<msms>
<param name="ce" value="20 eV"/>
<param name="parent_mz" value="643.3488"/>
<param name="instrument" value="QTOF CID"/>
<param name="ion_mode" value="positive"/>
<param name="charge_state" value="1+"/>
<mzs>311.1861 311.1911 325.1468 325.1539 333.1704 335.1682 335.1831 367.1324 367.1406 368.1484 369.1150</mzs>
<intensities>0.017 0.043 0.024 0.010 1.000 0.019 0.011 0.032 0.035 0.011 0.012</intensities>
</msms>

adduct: [2M+Na]+
neutral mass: 310.1794
formula: C18H22N4O
